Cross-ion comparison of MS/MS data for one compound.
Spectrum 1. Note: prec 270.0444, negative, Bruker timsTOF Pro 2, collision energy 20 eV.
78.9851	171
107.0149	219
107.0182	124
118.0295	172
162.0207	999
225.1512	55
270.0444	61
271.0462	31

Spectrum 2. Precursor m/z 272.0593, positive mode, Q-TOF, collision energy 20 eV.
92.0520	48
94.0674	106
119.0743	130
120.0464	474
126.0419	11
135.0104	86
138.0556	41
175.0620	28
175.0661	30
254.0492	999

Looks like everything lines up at 271.0517 from 270.0444 as [M-H]-, 271.0520 from 272.0593 as [M+H]+ neutral.
FORMULA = C11H13NO5S
FRAGMENTS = from the [M+H]+ precursor, 254.0492 C11H12NO4S+, 138.0556 C7H8NO2+, 135.0104 C4H7O3S+, 119.0743 C8H9N+
SMILES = CC(C(=O)Nc1cccc(C(=O)O)c1)S(C)(=O)=O
